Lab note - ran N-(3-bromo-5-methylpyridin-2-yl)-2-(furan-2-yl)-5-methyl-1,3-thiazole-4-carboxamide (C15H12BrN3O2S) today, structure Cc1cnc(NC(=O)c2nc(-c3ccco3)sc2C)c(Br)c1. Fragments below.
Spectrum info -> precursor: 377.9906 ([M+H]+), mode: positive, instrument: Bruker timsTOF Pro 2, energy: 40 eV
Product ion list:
m/z  интенсивность
192.0121  1.00
164.0168  0.47
166.0329  0.32
138.0376  0.22
122.9899  0.15
212.9667  0.10
169.9605  0.09
70.9958  0.05
94.0291  0.02
359.9791  0.02
